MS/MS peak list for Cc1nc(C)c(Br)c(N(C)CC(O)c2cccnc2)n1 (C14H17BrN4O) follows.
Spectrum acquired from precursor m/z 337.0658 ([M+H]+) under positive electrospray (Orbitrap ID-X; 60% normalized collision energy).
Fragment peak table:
Product m/z	int	label
216.0134	394	C7H11BrN3+
213.9977	627	C7H9BrN3+
198.1026	793
184.0870	267
174.9867	287
158.0838	519
157.0760	501
150.1026	209	C8H12N3+
135.0917	568	C8H11N2+
134.0713	838	C7H8N3+
122.0600	1000	C7H8NO+
119.0603	565	C7H7N2+
109.0760	203	C6H9N2+
108.0808	243	C7H10N+
108.0682	692	C6H8N2+
106.0651	288	C7H8N+
104.0494	799	C7H6N+
94.0651	811	C6H8N+
93.0572	231	C6H7N+
80.0494	502	C5H6N+
